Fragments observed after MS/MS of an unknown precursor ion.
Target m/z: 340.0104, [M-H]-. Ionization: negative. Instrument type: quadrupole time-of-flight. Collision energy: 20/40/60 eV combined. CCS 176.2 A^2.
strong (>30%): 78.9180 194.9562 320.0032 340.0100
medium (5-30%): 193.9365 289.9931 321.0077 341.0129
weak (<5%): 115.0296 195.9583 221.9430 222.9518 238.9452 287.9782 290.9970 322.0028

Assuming [M-H]-, what neutral mass results? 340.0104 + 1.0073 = 341.0177 Da.
The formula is C13H13BrFN3O2 (+0.5 ppm, RDBE 8).
Product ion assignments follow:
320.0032 C13H11BrN3O2-, loss of hydrogen fluoride (FH)
289.9931 C12H9BrN3O-, loss of CH3FO
194.9562 C7H4BrN2-, loss of C6H8FNO2
78.9180 Br-, loss of C13H12FN3O2; bromide
Structural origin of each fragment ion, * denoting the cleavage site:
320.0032 *C1CC(CO)N(C(=O)c2n[nH]c3ccc(Br)cc23)C1
289.9931 *C1CC(*)N(C(=O)c2n[nH]c3ccc(Br)cc23)C1
194.9562 *c1n[nH]c2ccc(Br)cc12
This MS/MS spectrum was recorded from O=C(c1n[nH]c2ccc(Br)cc12)N1CC(F)CC1CO, which has the formula C13H13BrFN3O2.
